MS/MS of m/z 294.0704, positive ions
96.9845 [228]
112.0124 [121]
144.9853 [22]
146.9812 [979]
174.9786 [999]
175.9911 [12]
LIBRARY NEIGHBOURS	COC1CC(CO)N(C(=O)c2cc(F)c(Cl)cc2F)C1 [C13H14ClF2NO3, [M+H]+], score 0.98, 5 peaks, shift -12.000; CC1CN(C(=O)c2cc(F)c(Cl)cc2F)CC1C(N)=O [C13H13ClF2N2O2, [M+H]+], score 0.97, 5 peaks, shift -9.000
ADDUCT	[M+H]+
NEUTRAL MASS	293.0630
CANDIDATE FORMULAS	C12H14ClF2NO3 (+0.3 ppm), C13H12FN3O2S (-1.0 ppm), C13H9F6N (-2.7 ppm), C16H11N3OS (+2.9 ppm); 44 CHNOPSFCl formulas within 10 ppm
FORMULA	C12H14ClF2NO3
PRECURSOR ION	C12H15ClF2NO3+
SMILES	CN(CC(CO)CO)C(=O)c1cc(F)c(Cl)cc1F
INSTRUMENT	Bruker timsTOF Pro 2
COLLISION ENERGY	60 eV
CCS	160.3
